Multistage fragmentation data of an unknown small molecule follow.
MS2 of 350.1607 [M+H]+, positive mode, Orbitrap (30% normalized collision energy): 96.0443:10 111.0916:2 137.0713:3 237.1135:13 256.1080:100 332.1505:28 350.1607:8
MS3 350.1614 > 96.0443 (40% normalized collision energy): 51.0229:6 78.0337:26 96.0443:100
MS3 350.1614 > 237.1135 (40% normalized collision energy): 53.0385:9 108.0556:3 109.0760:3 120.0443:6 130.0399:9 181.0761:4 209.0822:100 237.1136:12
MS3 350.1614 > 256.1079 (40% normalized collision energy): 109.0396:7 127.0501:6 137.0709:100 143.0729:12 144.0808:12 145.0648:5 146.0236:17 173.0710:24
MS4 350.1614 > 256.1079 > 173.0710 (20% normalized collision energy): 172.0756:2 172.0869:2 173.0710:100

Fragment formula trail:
C19H20N5O2+ -(C5H7NO2)-> C14H13N4+
C19H20N5O2+ -(C5H6N2)-> C14H14N3O2+
So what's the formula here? C19H19N5O2
Output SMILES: CCn1nc(C)cc1C(=O)Nc1cccc(C(=O)Nc2ccccn2)c1
